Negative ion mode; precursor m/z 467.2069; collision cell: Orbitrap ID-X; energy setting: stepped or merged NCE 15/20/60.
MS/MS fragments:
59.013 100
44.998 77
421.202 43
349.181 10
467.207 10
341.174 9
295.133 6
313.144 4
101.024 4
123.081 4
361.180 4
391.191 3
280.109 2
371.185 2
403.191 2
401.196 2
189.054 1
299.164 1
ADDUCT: [M+HCOO]-
FRAGMENTS: 421.202 C23H30FO6-; 349.181 C23H25O3-; 341.174 C21H25O4-; 59.013 C2H3O2-; 44.998 CHO2-
DIAGNOSTIC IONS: 59.013 = acetate or sugar cross-ring ion
FORMULA: C23H31FO6
GROUPS: ester, ketone, alcohol, steroid-type tetracycle
SMILES: CC(=O)OCC(=O)C1(O)CCC2C3CCC4=CC(=O)CCC4(C)C3(F)C(O)CC21C
NAME: Fludrocortisone acetate
